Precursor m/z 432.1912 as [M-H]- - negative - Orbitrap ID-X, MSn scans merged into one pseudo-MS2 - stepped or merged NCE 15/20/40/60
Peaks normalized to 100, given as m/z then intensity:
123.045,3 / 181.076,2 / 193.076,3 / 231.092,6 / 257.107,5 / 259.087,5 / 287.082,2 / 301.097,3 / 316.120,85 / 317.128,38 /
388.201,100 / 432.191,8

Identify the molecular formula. C25H27N3O4. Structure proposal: CCC1(O)C(=O)OCc2c1cc1n(c2=O)Cc2c-1nc1ccccc1c2CCNC(C)C. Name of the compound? Belotecan.
